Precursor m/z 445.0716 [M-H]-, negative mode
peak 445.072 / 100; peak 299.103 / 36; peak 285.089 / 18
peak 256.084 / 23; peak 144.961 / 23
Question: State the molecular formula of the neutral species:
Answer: C22H20Cl2N2O4
Question: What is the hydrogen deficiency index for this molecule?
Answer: 13
Question: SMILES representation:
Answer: COc1ccc(N2C(=O)C3CCCCC3C2=O)cc1NC(=O)c1ccc(Cl)cc1Cl
Question: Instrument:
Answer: Orbitrap ID-X
Question: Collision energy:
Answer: stepped or merged NCE 20/45/60
